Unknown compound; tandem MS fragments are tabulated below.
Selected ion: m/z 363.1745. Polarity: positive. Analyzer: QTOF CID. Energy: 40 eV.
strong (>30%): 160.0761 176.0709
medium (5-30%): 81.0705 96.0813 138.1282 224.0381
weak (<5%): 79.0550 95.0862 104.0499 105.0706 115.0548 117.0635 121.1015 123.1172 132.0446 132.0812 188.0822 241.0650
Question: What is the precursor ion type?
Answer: [M+H]+
Question: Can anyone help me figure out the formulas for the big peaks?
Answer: 224.0381 C10H10NO3S+; 160.0761 C10H10NO+; 138.1282 C9H16N+; 132.0446 C8H6NO+; 96.0813 C6H10N+; 81.0705 C6H9+
Question: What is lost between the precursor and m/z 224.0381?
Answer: C9H17N
Question: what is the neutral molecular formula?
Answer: C19H26N2O3S
Question: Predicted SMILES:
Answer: O=C1CCCN1c1ccc(S(=O)(=O)N2CCCC3CCCCC32)cc1
Question: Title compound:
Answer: 1-[4-(decahydroquinoline-1-sulfonyl)phenyl]pyrrolidin-2-one
